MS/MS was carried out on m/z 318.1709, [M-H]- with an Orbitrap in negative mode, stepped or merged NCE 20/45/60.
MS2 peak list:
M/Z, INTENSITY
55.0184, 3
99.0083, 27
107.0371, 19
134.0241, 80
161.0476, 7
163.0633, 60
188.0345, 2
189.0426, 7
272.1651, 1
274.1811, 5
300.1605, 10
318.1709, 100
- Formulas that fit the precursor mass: C16H27F2NOS (+0.1 ppm), C18H25NO4 (-0.6 ppm), C8H23F2N7O4 (+0.7 ppm), C13H26ClN5O2 (+2.1 ppm), C11H22F5N5 (-4.3 ppm); 13 CHNOPSFCl formulas within 5 ppm
- Molecular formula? C18H25NO4
- What's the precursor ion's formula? C18H24NO4-
- Identify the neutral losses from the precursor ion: H2O (water) to 300.1605; CO2 (carbon dioxide) to 274.1811
- Contained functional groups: carboxylic acid, amide, benzene ring
- Tentative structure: O=C(O)CCC(=O)Nc1ccc(OCCC2CCCCC2)cc1
